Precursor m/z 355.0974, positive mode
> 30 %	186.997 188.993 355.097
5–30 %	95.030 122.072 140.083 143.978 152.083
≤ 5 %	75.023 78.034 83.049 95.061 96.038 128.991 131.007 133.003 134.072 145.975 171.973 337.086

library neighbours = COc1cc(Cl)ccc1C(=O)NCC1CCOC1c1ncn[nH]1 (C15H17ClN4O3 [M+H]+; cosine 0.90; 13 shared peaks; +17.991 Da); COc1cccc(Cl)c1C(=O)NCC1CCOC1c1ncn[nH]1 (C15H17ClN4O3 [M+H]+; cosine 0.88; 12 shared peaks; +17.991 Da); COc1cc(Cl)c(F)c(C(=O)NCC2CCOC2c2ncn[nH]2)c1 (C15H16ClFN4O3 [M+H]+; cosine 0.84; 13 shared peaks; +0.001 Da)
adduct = [M+H]+
candidate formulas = C15H16ClFN4O3 (+1.8 ppm), C13H20F6S2 (-2.7 ppm), C15H24ClFO2S2 (+3.1 ppm), C10H22ClF3N4S2 (-7.1 ppm); 124 CHNOPSFCl formulas within 10 ppm
formula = C15H16ClFN4O3
groups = amide, methoxy, benzene ring, aryl fluoride, aryl chloride
smiles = COc1cc(F)c(C(=O)NCC2CCOC2c2ncn[nH]2)c(Cl)c1
instrument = Bruker timsTOF Pro 2
collision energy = stepped 20/40/60 eV
ccs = 177.8
